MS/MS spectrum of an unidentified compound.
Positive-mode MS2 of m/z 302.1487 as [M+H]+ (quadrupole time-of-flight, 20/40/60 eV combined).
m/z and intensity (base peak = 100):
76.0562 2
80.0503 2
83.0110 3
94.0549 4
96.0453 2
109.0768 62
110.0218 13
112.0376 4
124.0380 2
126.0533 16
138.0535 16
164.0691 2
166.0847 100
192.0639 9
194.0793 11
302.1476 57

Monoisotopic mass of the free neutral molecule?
301.1402
What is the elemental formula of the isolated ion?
C14H19F3N3O+
Which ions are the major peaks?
194.0793 C8H11F3NO+; 192.0639 C8H9F3NO+; 166.0847 C7H11F3N+; 138.0535 C5H7F3N+; 126.0533 C4H7F3N+; 112.0376 C3H5F3N+; 110.0218 C3H3F3N+
What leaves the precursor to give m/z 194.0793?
C6H8N2
Molecular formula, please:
C14H18F3N3O
Enter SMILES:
CN(C(=O)C1CCCN(CC(F)(F)F)C1)c1cccnc1
